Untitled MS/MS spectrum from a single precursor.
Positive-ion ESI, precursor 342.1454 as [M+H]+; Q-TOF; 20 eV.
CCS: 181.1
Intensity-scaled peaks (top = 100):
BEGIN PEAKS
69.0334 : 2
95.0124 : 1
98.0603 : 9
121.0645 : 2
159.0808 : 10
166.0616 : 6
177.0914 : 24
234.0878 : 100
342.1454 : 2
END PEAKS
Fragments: 234.0878 C11H12N3O3+, 177.0914 C11H13O2+, 166.0616 C7H8N3O2+, 159.0808 C11H11O+, 98.0603 C5H8NO+
Formula: C18H19N3O4
Groups: amide; benzene ring; furan
Smiles: Cc1ccccc1OCCCC(=O)NCc1noc(-c2ccco2)n1
Name: N-{[5-(furan-2-yl)-1,2,4-oxadiazol-3-yl]methyl}-4-(2-methylphenoxy)butanamide
